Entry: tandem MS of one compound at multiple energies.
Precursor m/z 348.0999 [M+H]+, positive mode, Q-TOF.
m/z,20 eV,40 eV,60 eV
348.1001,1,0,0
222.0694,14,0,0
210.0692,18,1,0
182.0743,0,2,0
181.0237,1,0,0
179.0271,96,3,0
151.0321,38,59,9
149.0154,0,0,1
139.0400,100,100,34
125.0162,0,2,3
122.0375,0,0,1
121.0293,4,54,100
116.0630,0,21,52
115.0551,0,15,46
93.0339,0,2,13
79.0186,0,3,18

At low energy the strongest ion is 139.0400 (C7H7O3+), but at high energy 121.0293 (C7H5O2+) outgrows it.
fragments	222.0694 C12H13ClNO+; 210.0692 C11H13ClNO+; 179.0271 C10H8ClO+; 151.0321 C9H8Cl+; 139.0400 C7H7O3+; 121.0293 C7H5O2+; 116.0630 C9H8+; 115.0551 C9H7+
formula	C18H18ClNO4
smiles	o1c(CN(C)C(=O)C2(c3cccc(Cl)c3)CC2)cc(C(=O)O)c1C
